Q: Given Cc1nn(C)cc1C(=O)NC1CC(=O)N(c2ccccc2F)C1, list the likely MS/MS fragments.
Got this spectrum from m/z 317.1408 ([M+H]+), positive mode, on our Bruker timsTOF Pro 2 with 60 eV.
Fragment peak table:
30-100%: 95.0296 122.0406 123.0564 130.0659 135.0487 150.0720 | 5-30%: 75.0231 102.0342 103.0547 109.0456 133.0454 148.0564 178.0670 | 0-5%: 77.0388 136.0873 149.0640
